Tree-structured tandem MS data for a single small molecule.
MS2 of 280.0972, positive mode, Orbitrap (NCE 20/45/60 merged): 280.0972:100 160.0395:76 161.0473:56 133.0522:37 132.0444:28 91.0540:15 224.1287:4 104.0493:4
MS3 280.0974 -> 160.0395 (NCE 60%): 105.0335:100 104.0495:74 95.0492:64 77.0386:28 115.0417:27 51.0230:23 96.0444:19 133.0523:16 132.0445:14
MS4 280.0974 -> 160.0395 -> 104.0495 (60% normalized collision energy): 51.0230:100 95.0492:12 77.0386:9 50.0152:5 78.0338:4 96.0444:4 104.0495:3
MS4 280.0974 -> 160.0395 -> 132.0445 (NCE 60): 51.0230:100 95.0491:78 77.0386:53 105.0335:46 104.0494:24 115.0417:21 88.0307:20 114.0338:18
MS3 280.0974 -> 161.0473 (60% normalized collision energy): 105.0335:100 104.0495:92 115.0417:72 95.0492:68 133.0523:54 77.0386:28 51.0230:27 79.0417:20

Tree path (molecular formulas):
C17H14NO3+ -(C8H8O)-> C9H6NO2+ -(C2O2)-> C7H6N+
C17H14NO3+ -(C8H8O)-> C9H6NO2+ -(CO)-> C8H6NO+
C17H14NO3+ -(C8H7O)-> C9H7NO2+
adduct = [M+H]+
formula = C17H13NO3
class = Organooxygen compounds / Carbonyl compounds
smiles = O=C(COc1cccc2c(=O)[nH]ccc12)c1ccccc1
